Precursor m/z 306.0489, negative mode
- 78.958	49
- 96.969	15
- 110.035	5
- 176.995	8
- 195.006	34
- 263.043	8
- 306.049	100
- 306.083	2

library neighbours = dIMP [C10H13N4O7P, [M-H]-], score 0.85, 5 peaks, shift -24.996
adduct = [M-H]-
formula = C9H14N3O7P
precursor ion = C9H13N3O7P-
fragments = 263.043 C8H12N2O6P-, 195.006 C5H8O6P-, 176.995 C5H6O5P-, 96.969 H2O4P-, 78.958 O3P-
class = Nucleosides, nucleotides, and analogues > Pyrimidine nucleotides
smiles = c1cn(C2CC(O)C(COP(=O)(O)O)O2)c(=O)nc1N
name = [(2R,3S,5R)-3-hydroxy-5-(2-hydroxy-4-iminopyrimidin-1-yl)oxolan-2-yl]methyl dihydrogen phosphate
instrument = Orbitrap ID-X
collision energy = NCE 20%
